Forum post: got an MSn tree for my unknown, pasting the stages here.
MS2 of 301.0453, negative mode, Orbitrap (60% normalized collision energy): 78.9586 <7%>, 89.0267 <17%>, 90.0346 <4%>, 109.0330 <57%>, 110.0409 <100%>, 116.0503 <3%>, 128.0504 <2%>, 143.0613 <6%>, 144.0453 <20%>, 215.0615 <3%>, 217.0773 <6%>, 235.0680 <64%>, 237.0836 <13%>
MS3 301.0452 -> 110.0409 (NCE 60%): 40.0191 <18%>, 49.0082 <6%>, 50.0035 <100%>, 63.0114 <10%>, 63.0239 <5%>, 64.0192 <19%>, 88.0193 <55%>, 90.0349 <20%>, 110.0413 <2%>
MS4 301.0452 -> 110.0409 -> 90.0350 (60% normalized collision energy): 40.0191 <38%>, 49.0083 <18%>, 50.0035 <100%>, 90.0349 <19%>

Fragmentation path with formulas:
C15H10FN2O2S- -(C9H5NO2S)-> C6H5FN- -(FH)-> C6H4N-
adduct: [M-H]-
formula: C15H11FN2O2S
name: N-(3-fluorophenyl)quinoline-6-sulfonamide
smiles: O=S(=O)(Nc1cccc(F)c1)c1ccc2ncccc2c1
